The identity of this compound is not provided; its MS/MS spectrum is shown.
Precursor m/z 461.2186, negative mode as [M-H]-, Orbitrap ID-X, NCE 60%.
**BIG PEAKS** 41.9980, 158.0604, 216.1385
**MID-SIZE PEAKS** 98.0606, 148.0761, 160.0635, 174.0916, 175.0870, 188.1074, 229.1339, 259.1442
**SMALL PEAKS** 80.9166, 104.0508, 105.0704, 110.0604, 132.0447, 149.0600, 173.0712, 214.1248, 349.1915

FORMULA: C26H30N4O4
SMILES: Cc1cc(C)cc(C(=O)N2CCCC(C(=O)NCc3cccc(C4(C)NC(=O)NC4=O)c3)C2)c1
